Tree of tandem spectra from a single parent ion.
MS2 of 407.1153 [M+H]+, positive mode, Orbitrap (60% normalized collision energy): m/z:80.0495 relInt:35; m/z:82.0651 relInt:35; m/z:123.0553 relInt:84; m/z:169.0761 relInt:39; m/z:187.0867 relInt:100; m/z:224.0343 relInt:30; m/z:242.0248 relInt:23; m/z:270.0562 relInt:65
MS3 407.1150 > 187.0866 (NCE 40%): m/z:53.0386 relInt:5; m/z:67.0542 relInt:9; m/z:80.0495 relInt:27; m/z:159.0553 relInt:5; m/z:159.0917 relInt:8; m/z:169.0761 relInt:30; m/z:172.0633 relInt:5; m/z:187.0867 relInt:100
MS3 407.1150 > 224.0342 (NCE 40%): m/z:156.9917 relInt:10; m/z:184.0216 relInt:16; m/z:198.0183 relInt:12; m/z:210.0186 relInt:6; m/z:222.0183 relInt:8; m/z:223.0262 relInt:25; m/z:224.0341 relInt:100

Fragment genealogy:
C19H18F3N4OS+ -(C8H7F3N2S)-> C11H11N2O+
C19H18F3N4OS+ -(C8H10FN3O)-> C11H8F2NS+
State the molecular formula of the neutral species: C19H17F3N4OS
Top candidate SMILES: NC(=O)c1cnccc1N1CCC(c2nc3cc(C(F)(F)F)ccc3s2)CC1
